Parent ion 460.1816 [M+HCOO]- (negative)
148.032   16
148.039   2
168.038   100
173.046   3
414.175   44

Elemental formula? C21H23F2N5O2
Annotated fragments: 414.175 C21H22F2N5O2-, 173.046 C8H5N4O-, 168.038 C7H4F2N3-
Elucidated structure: COc1cccc(C(CNC(=O)c2ccc3nnc(C(F)F)n3c2)N2CCCC2)c1
Which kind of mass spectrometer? Bruker timsTOF Pro 2
Collision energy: stepped 20/40/60 eV
CCS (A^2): 204.9
